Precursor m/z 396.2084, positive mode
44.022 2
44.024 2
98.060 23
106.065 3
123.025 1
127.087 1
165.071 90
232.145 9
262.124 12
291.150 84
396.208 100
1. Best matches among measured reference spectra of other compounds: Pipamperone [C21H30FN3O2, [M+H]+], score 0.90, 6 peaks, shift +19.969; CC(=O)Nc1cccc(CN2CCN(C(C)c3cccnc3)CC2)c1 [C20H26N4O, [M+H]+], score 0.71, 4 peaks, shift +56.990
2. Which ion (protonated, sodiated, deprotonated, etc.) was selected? [M+H]+
3. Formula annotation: C23H26FN3O2
4. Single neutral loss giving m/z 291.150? C7H7N
5. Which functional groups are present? lactam, ketone, tertiary amine, aniline nitrogen, benzene ring, piperidine, aryl fluoride
6. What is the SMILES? O=C(CCCN1CCC2(CC1)C(=O)NCN2c1ccccc1)c1ccc(F)cc1
7. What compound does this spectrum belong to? spiperone
8. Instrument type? Orbitrap ID-X
9. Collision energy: NCE 20
